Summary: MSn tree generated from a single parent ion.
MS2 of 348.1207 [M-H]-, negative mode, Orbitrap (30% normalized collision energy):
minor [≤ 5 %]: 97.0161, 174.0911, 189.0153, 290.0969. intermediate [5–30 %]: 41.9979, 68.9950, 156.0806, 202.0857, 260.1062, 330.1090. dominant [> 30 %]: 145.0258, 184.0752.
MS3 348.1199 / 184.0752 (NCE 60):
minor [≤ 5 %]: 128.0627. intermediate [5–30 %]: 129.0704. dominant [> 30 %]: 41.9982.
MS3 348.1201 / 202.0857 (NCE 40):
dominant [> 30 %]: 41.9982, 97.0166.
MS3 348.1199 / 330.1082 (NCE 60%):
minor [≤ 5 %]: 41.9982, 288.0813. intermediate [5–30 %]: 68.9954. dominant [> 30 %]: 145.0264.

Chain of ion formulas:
C19H17F3NO2-, minus C9H6O2 gives C10H11F3N-
FORMULA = C19H18F3NO2
SMILES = O=C(NCC1(O)CCc2ccccc2C1)c1ccccc1C(F)(F)F
